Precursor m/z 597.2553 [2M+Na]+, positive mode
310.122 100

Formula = C17H18FNO2
Fragments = 310.122 C17H18FNNaO2+
Rdbe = 9
Instrument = Bruker timsTOF Pro 2
Collision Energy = 20 eV
Ccs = 239.8
